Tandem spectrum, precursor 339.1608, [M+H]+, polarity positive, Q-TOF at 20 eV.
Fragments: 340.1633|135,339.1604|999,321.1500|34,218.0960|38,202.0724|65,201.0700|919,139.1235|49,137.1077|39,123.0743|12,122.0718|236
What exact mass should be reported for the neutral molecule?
338.1525
Write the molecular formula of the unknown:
C14H22N6O2S
Major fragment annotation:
321.1500 C14H21N6OS+; 218.0960 C8H16N3O2S+; 201.0700 C8H13N2O2S+; 139.1235 C8H15N2+; 137.1077 C8H13N2+; 122.0718 C6H8N3+
Best-matching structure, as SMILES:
CCc1nn(C)c(CC)c1S(=O)(=O)NC1CCCn2ncnc21
